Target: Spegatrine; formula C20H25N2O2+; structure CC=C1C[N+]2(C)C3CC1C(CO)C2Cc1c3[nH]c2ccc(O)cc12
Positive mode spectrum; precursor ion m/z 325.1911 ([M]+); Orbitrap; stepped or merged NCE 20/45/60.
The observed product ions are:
strong (>30%): 134.0967 [C9H12N+] 135.1045 [C9H13N+] 148.1124 [C10H14N+] 152.1073 [C9H14NO+] 307.1815 [C20H23N2O+] 325.1913 [C20H25N2O2+]
medium (5-30%): 121.0888 [C8H11N+] 122.0966 [C8H12N+] 136.1124 [C9H14N+] 149.1202 [C10H15N+] 160.0761 [C10H10NO+] 160.1124 [C11H14N+]
